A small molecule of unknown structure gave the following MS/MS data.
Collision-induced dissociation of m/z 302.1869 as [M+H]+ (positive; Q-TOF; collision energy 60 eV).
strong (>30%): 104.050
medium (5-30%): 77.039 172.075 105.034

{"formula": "C17H23N3O2", "smiles": "Cc1nc(-c2ccccc2)oc1CN1CCC(O)(CN)CC1"}
